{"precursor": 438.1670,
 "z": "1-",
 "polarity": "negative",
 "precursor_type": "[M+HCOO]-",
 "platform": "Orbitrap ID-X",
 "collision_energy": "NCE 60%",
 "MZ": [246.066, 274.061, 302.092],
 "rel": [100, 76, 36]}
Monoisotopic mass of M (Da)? 393.1689. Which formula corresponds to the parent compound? C22H23N3O4. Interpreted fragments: 302.092 C18H12N3O2-, 274.061 C16H8N3O2-. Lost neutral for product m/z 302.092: C5H12O4. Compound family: Organoheterocyclic compounds > Diazanaphthalenes > Benzodiazines. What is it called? Erlotinib. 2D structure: n1cnc2cc(OCCOC)c(OCCOC)cc2c1Nc1cccc(C#C)c1.
